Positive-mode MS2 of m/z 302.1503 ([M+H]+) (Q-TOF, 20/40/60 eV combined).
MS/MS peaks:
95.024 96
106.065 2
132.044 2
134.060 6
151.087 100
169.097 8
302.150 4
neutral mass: 301.1426
precursor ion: C16H20N3O3+
fragments: 151.087 C8H11N2O+; 134.060 C8H8NO+; 95.024 C4H3N2O+
formula: C16H19N3O3
rdbe: 9
groups: carboxylic acid, amide, benzene ring, pyrazole
smiles: CC(C)Cn1cc(C(=O)Nc2ccccc2CC(=O)O)cn1
name: 2-{2-[1-(2-methylpropyl)-1H-pyrazole-4-amido]phenyl}acetic acid
